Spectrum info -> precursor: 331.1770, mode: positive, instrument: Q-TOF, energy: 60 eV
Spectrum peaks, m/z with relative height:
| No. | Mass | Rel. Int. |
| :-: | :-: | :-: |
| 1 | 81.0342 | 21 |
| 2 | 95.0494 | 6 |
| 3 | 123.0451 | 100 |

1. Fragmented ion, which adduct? [M+H]+
2. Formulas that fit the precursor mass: C17H22N4O3 (+1.6 ppm), C9H27ClN8OS (-6.0 ppm), C14H28F2O4S (+6.3 ppm), C17H22F4N2 (-6.6 ppm), C15H21F3N4O (+9.0 ppm); 39 CHNOPSFCl formulas within 10 ppm
3. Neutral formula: C17H22N4O3
4. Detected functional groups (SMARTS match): amide, pyrrolidine, furan, pyrimidine
5. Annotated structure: Cc1cc(C(=O)N2CCC(c3cc(O)nc(N(C)C)n3)C2)c(C)o1
